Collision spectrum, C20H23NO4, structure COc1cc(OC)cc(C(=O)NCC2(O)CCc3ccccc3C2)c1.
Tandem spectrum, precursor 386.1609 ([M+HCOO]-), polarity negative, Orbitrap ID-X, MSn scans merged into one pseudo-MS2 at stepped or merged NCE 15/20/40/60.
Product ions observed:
BIG PEAKS [> 30 %]: m/z 44.998 122.037 322.145 340.155
MID-SIZE PEAKS [5–30 %]: m/z 41.998 137.061 156.082 184.077
